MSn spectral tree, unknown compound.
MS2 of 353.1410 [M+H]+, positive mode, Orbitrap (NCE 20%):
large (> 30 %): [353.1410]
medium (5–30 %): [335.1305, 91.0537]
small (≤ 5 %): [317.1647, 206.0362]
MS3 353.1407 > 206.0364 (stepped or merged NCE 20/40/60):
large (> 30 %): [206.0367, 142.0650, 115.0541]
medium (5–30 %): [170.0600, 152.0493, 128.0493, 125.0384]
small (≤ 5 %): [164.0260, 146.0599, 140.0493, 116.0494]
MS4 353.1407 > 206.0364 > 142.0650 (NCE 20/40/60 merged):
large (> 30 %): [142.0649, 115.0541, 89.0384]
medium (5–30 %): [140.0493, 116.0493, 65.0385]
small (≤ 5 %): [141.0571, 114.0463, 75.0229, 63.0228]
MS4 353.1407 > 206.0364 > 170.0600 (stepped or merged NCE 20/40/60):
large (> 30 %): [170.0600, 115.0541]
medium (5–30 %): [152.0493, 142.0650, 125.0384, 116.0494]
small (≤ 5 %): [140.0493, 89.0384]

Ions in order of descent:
C21H22ClN2O+ -(C10H13N)-> C11H9ClNO+ -(CHClO)-> C10H8N+
C21H22ClN2O+ -(C10H13N)-> C11H9ClNO+ -(ClH)-> C11H8NO+
1. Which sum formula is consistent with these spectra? C21H21ClN2O
2. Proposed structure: c1ccc(CN2CCC(O)(c3cc4ccccc4nc3Cl)CC2)cc1
